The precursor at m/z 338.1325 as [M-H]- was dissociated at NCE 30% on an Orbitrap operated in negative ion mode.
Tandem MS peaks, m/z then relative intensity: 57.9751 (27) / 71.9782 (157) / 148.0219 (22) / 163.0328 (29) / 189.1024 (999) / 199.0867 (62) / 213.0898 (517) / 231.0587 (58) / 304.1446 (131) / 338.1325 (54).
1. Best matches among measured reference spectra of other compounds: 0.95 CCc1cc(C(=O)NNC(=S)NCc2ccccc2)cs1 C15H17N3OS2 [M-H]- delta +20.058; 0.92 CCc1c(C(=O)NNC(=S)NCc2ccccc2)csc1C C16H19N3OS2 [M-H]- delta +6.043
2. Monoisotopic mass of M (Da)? 339.1405
3. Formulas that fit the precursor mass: C16H19F2N3O3 (+1.0 ppm), C19H21N3OS (-2.2 ppm), C13H20F3N3O4 (-2.4 ppm), C20H22NO2P (+2.8 ppm), C11H23ClFN7S (-3.1 ppm); 27 CHNOPSFCl formulas within 5 ppm
4. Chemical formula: C19H21N3OS
5. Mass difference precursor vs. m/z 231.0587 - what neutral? C7H9N
6. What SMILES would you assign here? Cc1ccc(C2CC2C(=O)NNC(=S)NCc2ccccc2)cc1
7. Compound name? N-benzyl-2-{[2-(4-methylphenyl)cyclopropyl]carbonyl}hydrazinecarbothioamide
